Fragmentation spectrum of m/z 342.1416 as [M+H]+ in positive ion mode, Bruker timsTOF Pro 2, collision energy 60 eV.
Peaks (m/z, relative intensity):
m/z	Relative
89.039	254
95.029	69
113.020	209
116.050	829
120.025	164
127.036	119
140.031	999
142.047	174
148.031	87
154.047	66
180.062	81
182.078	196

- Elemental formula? C19H17F2N3O
- Substructures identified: amide, aniline nitrogen, nitrile, benzene ring, pyrrolidine, aryl fluoride
- Identify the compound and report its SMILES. c1cc(CC(=O)NC2CCN(c3ccc(F)cc3F)C2)ccc1C#N
- What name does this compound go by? 2-(4-cyanophenyl)-N-[1-(2,4-difluorophenyl)pyrrolidin-3-yl]acetamide
